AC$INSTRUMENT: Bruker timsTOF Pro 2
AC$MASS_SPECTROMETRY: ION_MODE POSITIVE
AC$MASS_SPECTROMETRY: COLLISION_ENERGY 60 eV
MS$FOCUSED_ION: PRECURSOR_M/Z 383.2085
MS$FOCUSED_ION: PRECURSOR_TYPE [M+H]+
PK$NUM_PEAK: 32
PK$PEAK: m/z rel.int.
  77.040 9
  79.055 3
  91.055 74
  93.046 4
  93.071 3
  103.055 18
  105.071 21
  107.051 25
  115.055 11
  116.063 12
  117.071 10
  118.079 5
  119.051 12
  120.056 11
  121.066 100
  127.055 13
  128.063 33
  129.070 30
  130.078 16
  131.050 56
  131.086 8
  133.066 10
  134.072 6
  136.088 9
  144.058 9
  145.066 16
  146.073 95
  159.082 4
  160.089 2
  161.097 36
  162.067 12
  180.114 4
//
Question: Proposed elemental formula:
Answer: C21H26N4O3
Question: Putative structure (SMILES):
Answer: COc1ccc(C(NC(=O)Nc2cccnc2N2CCOCC2)C2CC2)cc1
Question: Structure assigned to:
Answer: 3-[cyclopropyl(4-methoxyphenyl)methyl]-1-[2-(morpholin-4-yl)pyridin-3-yl]urea
